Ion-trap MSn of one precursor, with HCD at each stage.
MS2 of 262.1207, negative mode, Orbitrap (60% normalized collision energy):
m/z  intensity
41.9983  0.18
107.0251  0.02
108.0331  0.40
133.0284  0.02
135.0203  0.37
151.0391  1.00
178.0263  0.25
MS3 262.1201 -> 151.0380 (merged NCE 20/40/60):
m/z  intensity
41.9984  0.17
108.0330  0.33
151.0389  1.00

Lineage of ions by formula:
C13H16N3O3- -(C7H11O)-> C6H5N3O2-
- What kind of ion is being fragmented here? [M-H]-
- Formula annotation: C13H17N3O3
- Structure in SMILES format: O=C(N)c1cc(NC(=O)C2CC2(C)C)cnc1OC
